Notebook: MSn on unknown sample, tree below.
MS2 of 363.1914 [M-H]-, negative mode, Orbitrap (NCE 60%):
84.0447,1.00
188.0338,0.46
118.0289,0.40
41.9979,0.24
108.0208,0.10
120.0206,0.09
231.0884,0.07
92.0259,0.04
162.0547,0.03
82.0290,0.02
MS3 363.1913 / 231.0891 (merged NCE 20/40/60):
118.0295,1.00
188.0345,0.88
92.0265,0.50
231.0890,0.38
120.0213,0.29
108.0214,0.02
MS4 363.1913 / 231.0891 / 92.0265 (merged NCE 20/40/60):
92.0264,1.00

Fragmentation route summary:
C19H27N2O5-, minus C6H14NO2 gives C13H13NO3-, minus C7H9NO2 gives C6H4O-
1. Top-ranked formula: C19H28N2O5
2. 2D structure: COC(=O)CCCNC(=O)C(CC(C)C)NC(=O)c1ccc(OC)cc1
